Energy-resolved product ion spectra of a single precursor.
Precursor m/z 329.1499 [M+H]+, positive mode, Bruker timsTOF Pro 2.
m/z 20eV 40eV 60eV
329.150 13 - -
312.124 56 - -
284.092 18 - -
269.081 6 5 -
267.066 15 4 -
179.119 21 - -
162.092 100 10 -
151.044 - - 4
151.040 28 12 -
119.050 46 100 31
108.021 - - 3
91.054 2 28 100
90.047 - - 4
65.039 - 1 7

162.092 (C10H12NO+) dominates at low energy and 91.054 (C7H7+) at high energy.
fragments: 312.124 C18H18NO4+, 284.092 C16H14NO4+, 267.066 C16H11O4+, 162.092 C10H12NO+, 151.040 C8H7O3+, 119.050 C8H7O+, 91.054 C7H7+
formula: C18H20N2O4
smiles: COc1cccc(C(N)=O)c1OCc1cccc(C(=O)N(C)C)c1
